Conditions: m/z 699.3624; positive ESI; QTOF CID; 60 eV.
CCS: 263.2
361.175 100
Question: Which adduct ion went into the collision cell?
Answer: [2M+Na]+
Question: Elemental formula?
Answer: C18H22N6O
Question: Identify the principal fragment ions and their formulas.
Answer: 361.175 C18H22N6NaO+
Question: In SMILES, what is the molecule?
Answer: O=C(c1ccc(NC2CC2)nc1)N1CCCN(c2cccnn2)CC1
Question: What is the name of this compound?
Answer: N-cyclopropyl-5-[4-(pyridazin-3-yl)-1,4-diazepane-1-carbonyl]pyridin-2-amine
